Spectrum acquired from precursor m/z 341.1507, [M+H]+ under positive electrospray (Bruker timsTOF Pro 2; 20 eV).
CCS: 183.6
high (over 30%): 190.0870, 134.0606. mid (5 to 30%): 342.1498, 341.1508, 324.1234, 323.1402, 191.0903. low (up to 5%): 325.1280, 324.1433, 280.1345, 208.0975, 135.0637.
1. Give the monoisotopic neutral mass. 340.1423
2. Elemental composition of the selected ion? C19H21N2O4+
3. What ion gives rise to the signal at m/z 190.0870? C11H12NO2+
4. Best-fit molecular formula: C19H20N2O4
5. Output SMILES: NC(=O)c1cccc(COC(=O)c2cc3c([nH]c2=O)CCCCC3)c1
6. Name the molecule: (3-carbamoylphenyl)methyl 2-oxo-1H,2H,5H,6H,7H,8H,9H-cyclohepta[b]pyridine-3-carboxylate
